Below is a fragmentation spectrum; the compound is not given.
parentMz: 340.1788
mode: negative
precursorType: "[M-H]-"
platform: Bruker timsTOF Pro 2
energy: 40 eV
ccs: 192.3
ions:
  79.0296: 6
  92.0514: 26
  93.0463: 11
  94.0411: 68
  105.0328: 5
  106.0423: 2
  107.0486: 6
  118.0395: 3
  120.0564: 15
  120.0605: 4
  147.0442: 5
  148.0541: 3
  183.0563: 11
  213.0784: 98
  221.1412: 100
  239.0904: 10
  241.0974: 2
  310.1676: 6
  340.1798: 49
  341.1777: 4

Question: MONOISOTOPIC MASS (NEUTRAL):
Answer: 341.1852
Question: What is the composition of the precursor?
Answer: C18H22N5O2-
Question: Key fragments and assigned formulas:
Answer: 221.1412 C11H17N4O-, 213.0784 C11H9N4O-, 120.0564 C6H6N3-, 94.0411 C4H4N3-, 92.0514 C6H6N-
Question: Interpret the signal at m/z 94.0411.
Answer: C4H4N3-
Question: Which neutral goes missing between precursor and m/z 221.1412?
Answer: C7H5NO
Question: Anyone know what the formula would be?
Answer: C18H23N5O2
Question: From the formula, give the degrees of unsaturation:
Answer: 10
Question: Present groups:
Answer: amide; tertiary amine; aniline nitrogen; benzene ring; morpholine
Question: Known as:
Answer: 6-{[2-(3-methylmorpholin-4-yl)ethyl]amino}-N-phenylpyridazine-3-carboxamide
Question: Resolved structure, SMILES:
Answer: N(C(=O)c1ccc(NCCN2CCOCC2C)nn1)c1ccccc1
